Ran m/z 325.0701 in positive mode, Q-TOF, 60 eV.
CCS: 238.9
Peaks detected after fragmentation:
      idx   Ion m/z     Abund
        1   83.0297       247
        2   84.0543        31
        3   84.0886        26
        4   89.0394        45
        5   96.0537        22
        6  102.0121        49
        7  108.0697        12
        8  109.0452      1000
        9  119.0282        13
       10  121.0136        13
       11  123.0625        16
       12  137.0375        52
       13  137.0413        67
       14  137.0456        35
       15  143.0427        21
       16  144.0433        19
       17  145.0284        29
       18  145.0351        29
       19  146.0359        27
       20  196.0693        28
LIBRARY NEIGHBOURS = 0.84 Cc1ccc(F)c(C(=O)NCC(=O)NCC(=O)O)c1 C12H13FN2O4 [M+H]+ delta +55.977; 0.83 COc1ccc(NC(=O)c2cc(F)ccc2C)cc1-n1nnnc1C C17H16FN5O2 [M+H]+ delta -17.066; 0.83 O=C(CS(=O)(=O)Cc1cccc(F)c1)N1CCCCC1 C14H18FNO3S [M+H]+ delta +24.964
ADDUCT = [M+H]+
CANDIDATE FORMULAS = C10H16N2O8S (+0.3 ppm), C16H14F2O3S (-1.1 ppm), C16H15Cl2FN2 (+9.8 ppm); 96 CHNOPSFCl formulas within 10 ppm
FORMULA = C16H14F2O3S
DIAGNOSTIC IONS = 109.0452 = fluorobenzyl
GROUPS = benzene ring; aryl fluoride
NAME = 6-fluoro-8-{[(2-fluorophenyl)methanesulfinyl]methyl}-2,4-dihydro-1,3-benzodioxine
SMILES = O=S(Cc1ccccc1F)Cc1cc(F)cc2c1OCOC2
